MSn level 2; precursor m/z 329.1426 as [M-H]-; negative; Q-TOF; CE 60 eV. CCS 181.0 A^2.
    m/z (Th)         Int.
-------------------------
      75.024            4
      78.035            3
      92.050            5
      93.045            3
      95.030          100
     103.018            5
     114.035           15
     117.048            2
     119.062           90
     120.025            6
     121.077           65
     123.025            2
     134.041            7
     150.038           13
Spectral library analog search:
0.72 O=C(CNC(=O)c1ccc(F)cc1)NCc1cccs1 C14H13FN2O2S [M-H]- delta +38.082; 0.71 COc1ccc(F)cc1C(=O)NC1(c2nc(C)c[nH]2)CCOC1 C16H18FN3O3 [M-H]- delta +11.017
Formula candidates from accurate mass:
C17H19FN4O2 (+2.0 ppm), C16H24ClFN2O2 (-3.5 ppm), C12H25F2N2O4P (-6.4 ppm), C15H18F4N4 (+9.4 ppm); 50 CHNOPSFCl formulas within 10 ppm
Which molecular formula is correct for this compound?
C17H19FN4O2
Note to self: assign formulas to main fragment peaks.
150.038 C8H5FNO-, 134.041 C8H5FN-, 121.077 C7H9N2-, 120.025 C7H3FN-, 119.062 C7H7N2-, 114.035 C8H4N-, 95.030 C6H4F-, 92.050 C6H6N-
Any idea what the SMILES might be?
O=C(CNC(=O)c1ccc(F)cc1)NCc1cc2n(n1)CCCC2
